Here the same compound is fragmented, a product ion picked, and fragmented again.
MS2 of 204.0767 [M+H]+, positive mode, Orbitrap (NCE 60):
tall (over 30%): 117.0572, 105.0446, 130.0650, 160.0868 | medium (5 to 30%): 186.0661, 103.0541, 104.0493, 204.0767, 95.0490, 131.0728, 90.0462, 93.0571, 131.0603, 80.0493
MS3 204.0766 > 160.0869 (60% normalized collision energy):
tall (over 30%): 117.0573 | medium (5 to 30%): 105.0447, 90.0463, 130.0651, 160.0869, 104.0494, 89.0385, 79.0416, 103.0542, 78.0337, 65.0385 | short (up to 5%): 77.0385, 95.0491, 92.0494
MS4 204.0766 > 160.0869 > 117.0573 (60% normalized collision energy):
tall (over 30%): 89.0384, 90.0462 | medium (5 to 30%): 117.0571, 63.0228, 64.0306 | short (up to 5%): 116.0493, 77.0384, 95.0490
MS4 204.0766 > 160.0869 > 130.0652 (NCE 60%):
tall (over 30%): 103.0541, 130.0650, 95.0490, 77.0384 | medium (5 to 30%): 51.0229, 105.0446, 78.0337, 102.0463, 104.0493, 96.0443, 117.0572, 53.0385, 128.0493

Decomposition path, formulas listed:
C10H10N3O2+ -(CO2)-> C9H10N3+ -(CH3N2)-> C8H7N+
C10H10N3O2+ -(CO2)-> C9H10N3+ -(H2N2)-> C9H8N+
Question: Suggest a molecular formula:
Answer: C10H9N3O2
Question: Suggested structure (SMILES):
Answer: Cn1cc(C(=O)O)c(-c2ccncc2)n1
